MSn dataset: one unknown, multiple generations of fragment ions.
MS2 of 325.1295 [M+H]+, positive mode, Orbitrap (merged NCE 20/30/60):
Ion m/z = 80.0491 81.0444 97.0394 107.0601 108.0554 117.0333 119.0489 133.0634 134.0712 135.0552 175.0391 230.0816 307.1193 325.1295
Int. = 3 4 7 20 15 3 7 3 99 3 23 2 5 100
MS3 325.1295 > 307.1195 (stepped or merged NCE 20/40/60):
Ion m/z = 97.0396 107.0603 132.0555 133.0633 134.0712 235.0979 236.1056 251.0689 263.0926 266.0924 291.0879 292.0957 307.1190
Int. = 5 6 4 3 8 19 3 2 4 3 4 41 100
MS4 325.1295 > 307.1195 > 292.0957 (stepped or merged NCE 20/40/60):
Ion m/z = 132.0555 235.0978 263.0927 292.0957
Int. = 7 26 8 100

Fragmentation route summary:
C17H17N4O3+ -(H2O)-> C17H15N4O2+ -(CH3)-> C16H12N4O2+
Predicted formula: C17H16N4O3. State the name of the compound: 7-methoxy-N-[1-(pyrazin-2-yl)azetidin-3-yl]-1-benzofuran-2-carboxamide. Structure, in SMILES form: COc1cccc2cc(C(=O)NC3CN(c4cnccn4)C3)oc12.
